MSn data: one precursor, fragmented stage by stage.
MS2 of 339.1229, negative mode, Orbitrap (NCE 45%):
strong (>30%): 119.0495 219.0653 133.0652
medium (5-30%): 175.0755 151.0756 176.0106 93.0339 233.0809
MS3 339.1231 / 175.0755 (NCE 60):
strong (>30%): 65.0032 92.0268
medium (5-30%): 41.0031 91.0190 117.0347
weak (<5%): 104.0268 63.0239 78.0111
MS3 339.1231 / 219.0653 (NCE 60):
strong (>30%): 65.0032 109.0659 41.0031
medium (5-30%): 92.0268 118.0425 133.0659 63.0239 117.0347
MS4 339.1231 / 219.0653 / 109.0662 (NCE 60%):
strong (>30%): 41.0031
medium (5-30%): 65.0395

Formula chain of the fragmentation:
C20H19O5-, minus C9H8O3 gives C11H11O2-
C20H19O5-, minus C8H8O gives C12H11O4-, minus C5H2O3 gives C7H9O-
Adduct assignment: [M-H]-. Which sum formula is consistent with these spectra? C20H20O5. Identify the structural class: Phenylpropanoids and polyketides > Flavonoids. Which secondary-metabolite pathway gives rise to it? Shikimates and Phenylpropanoids; Flavonoids; Flavanones. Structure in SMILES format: CC(C)=CCc1c(O)cc(O)c2c1OC(c1ccc(O)cc1)CC2=O. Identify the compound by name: 8-Prenylnaringenin.
